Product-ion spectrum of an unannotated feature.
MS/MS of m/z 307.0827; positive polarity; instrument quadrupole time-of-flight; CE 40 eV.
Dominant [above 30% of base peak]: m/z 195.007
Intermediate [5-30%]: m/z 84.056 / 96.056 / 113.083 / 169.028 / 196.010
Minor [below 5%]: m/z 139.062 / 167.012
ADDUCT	[M+H]+
FORMULA	C11H11ClN8O
GROUPS	urea; pyridine; aryl chloride
SMILES	C(NC(=O)Nc1nc2cc(Cl)ccn2n1)c1nncn1C
NAME	1-{7-chloro-[1,2,4]triazolo[1,5-a]pyridin-2-yl}-3-[(4-methyl-4H-1,2,4-triazol-3-yl)methyl]urea
